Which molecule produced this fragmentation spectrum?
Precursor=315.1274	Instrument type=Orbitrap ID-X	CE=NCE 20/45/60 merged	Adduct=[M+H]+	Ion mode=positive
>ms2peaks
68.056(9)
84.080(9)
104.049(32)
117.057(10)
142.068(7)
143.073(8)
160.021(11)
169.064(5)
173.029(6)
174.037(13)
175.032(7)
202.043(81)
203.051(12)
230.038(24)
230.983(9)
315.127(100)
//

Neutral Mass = 314.1201
Precursor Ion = C16H19N4OS+
Fragments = 230.038 C11H8N3OS+; 202.043 C10H8N3S+; 142.068 C7H12NS+; 84.080 C5H10N+
Neutral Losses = C5H11N (piperidine) to 230.038
Diagnostic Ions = 84.080 = tetrahydropyridinium (piperidine type)
Formula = C16H18N4OS
Rdbe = 10
Groups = amide; thioether; pyridine; piperidine
Smiles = O=C(CSc1ccc(-c2ccncc2)nn1)N1CCCCC1
